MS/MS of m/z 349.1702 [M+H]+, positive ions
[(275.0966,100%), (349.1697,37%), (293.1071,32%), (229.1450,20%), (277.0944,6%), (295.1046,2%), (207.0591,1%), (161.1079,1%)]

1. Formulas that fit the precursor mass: C12H27F2N2O5P (+1.0 ppm), C9H26ClFN8OS (+1.8 ppm), C17H24N4O2S (+2.7 ppm), C22H24N2S (-8.9 ppm); 55 CHNOPSFCl formulas within 10 ppm
2. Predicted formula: C17H24N4O2S
3. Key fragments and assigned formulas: 293.1071 C13H17N4O2S+, 275.0966 C13H15N4OS+, 229.1450 C13H17N4+
4. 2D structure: CC(C)(C)S(=O)(=O)c1ccc(N2CCC(n3cccn3)CC2)cn1
5. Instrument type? Bruker timsTOF Pro 2
6. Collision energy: 20 eV
7. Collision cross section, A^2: 185.1
